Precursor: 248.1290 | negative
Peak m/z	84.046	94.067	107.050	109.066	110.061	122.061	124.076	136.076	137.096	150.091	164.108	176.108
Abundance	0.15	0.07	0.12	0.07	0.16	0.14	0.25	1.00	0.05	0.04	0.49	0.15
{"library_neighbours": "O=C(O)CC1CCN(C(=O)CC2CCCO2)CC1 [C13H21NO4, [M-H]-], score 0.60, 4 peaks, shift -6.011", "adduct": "[M-H]-", "neutral_mass": "249.1365", "candidate_formulas": "C14H19NO3 (-0.9 ppm), C9H20ClN5O (+2.6 ppm), C8H20N5O2P (+3.3 ppm), C11H20FNO4 (-5.5 ppm), C10H15N7O (+9.9 ppm); 9 CHNOPSFCl formulas within 10 ppm", "formula": "C14H19NO3", "smiles": "C=C1CC(C)(C(=O)NC2CC2C2CC2C(=O)O)C1", "instrument": "Bruker timsTOF Pro 2", "collision_energy": "40 eV", "ccs": "160.4"}
